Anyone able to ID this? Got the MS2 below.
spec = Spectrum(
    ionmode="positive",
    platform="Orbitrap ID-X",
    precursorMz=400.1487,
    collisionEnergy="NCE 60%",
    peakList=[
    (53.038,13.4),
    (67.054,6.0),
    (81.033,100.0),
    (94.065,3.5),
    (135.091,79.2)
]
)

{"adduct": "[M+H]+", "formula": "C21H22FN3O2S", "smiles": "Cn1nc(CN(Cc2ccco2)C(=O)CSc2ccc(F)cc2)c2c1CCC2"}
